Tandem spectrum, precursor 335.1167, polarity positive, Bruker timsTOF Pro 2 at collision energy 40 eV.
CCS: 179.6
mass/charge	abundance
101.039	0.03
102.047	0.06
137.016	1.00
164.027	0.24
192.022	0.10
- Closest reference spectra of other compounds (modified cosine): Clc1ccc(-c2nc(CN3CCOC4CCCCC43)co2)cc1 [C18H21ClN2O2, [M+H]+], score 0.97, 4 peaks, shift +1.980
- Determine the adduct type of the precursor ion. [M+H]+
- What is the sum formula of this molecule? C17H19ClN2O3
- Main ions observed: 192.022 C10H7ClNO+; 164.027 C9H7ClN+
- Translate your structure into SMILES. CC1CCCC(C(=O)O)N1Cc1coc(-c2cccc(Cl)c2)n1
